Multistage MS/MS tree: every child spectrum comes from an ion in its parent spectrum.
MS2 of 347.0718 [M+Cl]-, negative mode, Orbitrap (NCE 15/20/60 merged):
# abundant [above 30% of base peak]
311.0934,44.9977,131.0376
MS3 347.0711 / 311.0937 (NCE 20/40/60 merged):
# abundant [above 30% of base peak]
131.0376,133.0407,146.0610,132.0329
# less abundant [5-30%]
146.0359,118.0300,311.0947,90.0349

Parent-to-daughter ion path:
C16H13ClFN4O2-, minus ClH gives C16H12FN4O2-
FORMULA: C16H13FN4O2
SMILES: CC(C(=O)Nc1ccc(F)cc1)n1nnc2ccccc2c1=O
